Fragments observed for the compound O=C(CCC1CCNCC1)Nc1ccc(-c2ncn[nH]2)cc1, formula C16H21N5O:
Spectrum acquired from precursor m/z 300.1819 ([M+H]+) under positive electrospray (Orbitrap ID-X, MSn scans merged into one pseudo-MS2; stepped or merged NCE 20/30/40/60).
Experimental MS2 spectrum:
55.0541 (5) (C4H7+) | 56.0494 (18) (C3H6N+) | 65.0385 (19) (C5H5+) | 67.0541 (5) (C5H7+) | 79.0541 (4) (C6H7+) | 82.0649 (9) (C5H8N+) | 92.0494 (20) (C6H6N+) | 93.0697 (6) (C7H9+) | 95.0490 (4) (C6H7O+) | 95.0854 (6) (C7H11+) | 96.0807 (7) (C6H10N+) | 107.0603 (6) (C6H7N2+) | 118.0525 (10) | 119.0603 (9) | 122.0963 (41) (C8H12N+) | 134.0712 (34) | 140.1069 (85) (C8H14NO+) | 159.0665 (9) (C8H7N4+) | 161.0821 (100) (C8H9N4+) | 300.1814 (63) (C16H22N5O+)
